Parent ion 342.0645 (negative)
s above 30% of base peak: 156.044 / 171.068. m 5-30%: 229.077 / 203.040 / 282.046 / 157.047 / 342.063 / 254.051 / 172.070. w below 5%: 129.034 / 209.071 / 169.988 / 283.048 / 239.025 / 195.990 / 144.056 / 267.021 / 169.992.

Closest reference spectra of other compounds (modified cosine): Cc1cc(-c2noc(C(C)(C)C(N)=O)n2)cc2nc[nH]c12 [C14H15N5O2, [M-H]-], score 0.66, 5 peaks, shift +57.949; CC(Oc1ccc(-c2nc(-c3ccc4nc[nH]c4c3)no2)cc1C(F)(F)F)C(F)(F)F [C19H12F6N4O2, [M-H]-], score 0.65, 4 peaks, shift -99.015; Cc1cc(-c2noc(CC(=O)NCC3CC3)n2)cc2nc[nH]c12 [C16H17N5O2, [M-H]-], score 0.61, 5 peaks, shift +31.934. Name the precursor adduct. [M-H]-. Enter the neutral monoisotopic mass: 343.0715. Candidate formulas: C13H12F3N5OS (+0.9 ppm), C16H11F2N5S (+4.2 ppm), C15H13ClF3N3O (+5.4 ppm), C15H19ClNO4P (-6.5 ppm), C8H10ClF4N9 (+9.9 ppm); 91 CHNOPSFCl formulas within 10 ppm. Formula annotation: C13H12F3N5OS. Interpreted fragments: 282.046 C13H8N5OS-; 203.040 C9H7N4S-; 171.068 C9H7N4-. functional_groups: amide, thioether, benzene ring, imidazole, trifluoromethyl. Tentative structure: Cn1c2ccccc2n2c(SCC(=O)NCC(F)(F)F)nnc12. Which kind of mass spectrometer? Bruker timsTOF Pro 2. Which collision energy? stepped 20/40/60 eV. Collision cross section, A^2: 170.7.
